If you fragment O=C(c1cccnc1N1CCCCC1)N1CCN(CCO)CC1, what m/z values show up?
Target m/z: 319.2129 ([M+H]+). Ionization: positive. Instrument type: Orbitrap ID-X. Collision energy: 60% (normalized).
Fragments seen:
110.060 4 C6H8NO+
119.060 3 C7H7N2+
133.076 34 C8H9N2+
135.055 9 C7H7N2O+
147.055 8 C8H7N2O+
147.092 8 C9H11N2+
156.068 3 C10H8N2+
161.071 100 C9H9N2O+
161.107 5 C10H13N2+
171.092 39 C11H11N2+
189.102 93 C11H13N2O+
